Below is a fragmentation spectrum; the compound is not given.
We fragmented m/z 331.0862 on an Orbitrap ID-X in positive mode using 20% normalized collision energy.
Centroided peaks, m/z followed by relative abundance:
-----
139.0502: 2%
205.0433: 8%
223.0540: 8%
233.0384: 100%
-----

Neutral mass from [M+H]+: 331.0862 - 1.0073 = 330.0789 Da.
Of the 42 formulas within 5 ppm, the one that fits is C15H14N4O3S (+0.8 ppm, RDBE 11).
Can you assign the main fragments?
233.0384 C11H9N2O2S+, loss of C4H6N2O
205.0433 C10H9N2OS+, loss of C5H6N2O2
Proposed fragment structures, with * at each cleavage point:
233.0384 *C(=O)Cn1cnc2sc3c(c2c1=O)CCC3
205.0433 *Cn1cnc2sc3c(c2c1=O)CCC3
Output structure Cc1cc(NC(=O)Cn2cnc3sc4c(c3c2=O)CCC4)no1, formula C15H14N4O3S.
